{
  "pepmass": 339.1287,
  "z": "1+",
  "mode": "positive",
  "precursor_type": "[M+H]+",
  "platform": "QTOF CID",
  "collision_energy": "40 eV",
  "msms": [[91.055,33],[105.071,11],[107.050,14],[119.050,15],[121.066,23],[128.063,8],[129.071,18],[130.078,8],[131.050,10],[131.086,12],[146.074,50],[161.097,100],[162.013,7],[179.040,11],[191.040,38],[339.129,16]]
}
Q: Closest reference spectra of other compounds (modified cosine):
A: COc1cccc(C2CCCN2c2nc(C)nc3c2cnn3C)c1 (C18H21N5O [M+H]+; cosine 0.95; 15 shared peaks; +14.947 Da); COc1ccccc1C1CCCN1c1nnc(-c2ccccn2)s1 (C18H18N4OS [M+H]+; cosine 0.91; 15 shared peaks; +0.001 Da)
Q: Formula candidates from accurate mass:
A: C16H25Cl2FO2 (-0.4 ppm), C10H22F3N2O5P (-1.2 ppm), C18H18N4OS (+3.8 ppm), C12H20ClF5N2O (+8.8 ppm); 69 CHNOPSFCl formulas within 10 ppm
Q: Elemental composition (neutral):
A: C18H18N4OS
Q: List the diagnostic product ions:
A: 91.055 = benzyl/tropylium
Q: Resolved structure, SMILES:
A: COc1cccc(C2CCCN2c2nnc(-c3ccccn3)s2)c1
